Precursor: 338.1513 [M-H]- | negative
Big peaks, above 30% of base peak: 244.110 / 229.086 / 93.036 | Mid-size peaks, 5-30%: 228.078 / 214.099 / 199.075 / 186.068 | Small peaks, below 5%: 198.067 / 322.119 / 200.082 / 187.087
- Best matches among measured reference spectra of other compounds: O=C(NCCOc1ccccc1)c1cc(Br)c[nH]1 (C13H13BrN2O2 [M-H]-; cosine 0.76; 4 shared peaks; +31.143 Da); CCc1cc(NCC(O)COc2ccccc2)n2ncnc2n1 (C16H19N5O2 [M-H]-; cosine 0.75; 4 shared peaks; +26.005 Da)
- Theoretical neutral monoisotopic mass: 339.1583
- Which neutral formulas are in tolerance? C19H21N3O3 (+0.8 ppm), C16H22FN3O4 (-2.5 ppm), C9H22ClF4N7 (+7.2 ppm), C15H17N9O (+8.8 ppm); 45 CHNOPSFCl formulas within 10 ppm
- What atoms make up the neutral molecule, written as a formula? C19H21N3O3
- SMILES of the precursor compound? CC(COc1ccccc1)NC(=O)c1ccc2c(c1)NC(=O)CN2C
- Instrument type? Bruker timsTOF Pro 2
- Which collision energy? 40 eV
- CCS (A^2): 195.8
